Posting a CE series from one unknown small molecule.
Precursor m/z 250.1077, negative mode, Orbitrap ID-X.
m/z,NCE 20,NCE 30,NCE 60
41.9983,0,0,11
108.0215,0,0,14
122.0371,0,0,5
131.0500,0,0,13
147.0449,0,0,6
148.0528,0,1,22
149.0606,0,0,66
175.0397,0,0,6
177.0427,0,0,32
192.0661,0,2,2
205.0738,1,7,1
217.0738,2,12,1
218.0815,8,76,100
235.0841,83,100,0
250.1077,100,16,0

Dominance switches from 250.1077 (C13H16NO4-) to 218.0815 (C12H12NO3-) across the collision energy range.
Which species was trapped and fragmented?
[M-H]-
Annotate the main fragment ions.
235.0841 C12H13NO4-; 218.0815 C12H12NO3-; 217.0738 C12H11NO3-; 177.0427 C9H7NO3-; 149.0606 C9H9O2-; 148.0528 C9H8O2-; 131.0500 C9H7O-; 41.9983 CNO-
Formula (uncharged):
C13H17NO4
Structure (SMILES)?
C(=O)(NCCO)c1cc(CC=C)cc(OC)c1O
Exam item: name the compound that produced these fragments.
Alibendol
